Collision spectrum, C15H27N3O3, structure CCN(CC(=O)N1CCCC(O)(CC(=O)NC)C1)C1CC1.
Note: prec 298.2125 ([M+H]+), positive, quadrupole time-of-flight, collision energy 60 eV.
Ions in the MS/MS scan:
68.0497	42	C4H6N+
70.0657	226	C4H8N+
83.0726	40	C5H9N+
84.0800	21	C5H10N+
96.0814	95	C6H10N+
98.0968	999	C6H12N+
CCS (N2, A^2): 169.7
